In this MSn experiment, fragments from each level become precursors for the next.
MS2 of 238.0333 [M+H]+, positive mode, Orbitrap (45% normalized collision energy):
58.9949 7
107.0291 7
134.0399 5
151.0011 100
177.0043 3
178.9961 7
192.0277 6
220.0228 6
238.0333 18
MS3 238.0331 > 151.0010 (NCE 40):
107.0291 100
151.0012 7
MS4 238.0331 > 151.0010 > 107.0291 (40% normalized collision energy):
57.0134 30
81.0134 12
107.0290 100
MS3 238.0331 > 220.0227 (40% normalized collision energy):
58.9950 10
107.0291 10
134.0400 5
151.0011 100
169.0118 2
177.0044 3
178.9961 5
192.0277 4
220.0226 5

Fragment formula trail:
C11H9FNO2S+ -(H2O)-> C11H7FNOS+
{"formula": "C11H8FNO2S", "smiles": "Cc1nc(C(=O)O)c(-c2ccc(F)cc2)s1"}
